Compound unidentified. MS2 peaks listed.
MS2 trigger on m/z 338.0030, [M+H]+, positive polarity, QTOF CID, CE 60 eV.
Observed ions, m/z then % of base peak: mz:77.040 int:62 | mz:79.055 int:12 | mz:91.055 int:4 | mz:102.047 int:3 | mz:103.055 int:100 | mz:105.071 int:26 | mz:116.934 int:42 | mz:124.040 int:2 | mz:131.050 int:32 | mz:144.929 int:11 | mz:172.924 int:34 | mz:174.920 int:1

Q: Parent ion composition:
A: C14H13BrNO4+
Q: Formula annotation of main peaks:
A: 172.924 C5H2BrO2+, 144.929 C4H2BrO+, 131.050 C9H7O+, 116.934 C3H2Br+, 105.071 C8H9+, 103.055 C8H7+, 79.055 C6H7+, 77.040 C6H5+
Q: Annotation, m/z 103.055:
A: C8H7+
Q: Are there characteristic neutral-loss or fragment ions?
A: 91.055 = benzyl/tropylium; 77.040 = phenyl
Q: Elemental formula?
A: C14H12BrNO4
Q: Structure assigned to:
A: 4-{2-[(5-bromofuran-3-yl)formamido]ethyl}benzoic acid
Q: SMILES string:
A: c1cc(C(=O)O)ccc1CCNC(=O)c1coc(Br)c1
